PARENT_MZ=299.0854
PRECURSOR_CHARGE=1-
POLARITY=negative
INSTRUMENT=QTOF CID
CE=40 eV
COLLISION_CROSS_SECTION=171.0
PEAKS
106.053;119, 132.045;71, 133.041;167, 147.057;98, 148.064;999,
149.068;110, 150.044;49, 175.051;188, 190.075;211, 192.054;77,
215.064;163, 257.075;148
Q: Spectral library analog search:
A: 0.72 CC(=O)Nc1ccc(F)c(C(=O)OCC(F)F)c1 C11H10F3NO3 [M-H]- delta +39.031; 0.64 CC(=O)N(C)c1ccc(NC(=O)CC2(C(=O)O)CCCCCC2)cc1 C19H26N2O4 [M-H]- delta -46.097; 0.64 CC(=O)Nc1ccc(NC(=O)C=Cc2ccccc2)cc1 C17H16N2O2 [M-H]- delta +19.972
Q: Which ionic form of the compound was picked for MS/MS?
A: [M-H]-
Q: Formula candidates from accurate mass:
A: C13H14F2N2O4 (+1.7 ppm), C14H21O3PS (-7.4 ppm), C11H22ClFN2S2 (+9.9 ppm); 48 CHNOPSFCl formulas within 10 ppm
Q: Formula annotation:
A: C13H14F2N2O4
Q: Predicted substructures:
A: ester; amide; benzene ring
Q: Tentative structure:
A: CC(=O)Nc1cc(NC(C)=O)cc(C(=O)OCC(F)F)c1
